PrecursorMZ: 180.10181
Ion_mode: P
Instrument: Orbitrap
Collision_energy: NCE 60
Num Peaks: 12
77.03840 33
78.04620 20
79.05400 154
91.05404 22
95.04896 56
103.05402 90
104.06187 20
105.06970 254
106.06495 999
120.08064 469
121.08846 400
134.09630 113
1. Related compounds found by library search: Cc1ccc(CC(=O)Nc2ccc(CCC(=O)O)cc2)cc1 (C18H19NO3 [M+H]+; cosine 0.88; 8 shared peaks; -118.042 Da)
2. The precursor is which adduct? [M+H]+
3. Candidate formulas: C10H13NO2 (-0.5 ppm), C5H14ClN5 (+4.2 ppm)
4. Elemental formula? C10H13NO2
5. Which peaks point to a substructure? 77.03840 = phenyl
6. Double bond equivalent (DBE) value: 5
7. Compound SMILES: Cc1cccc(C)c1NCC(=O)O
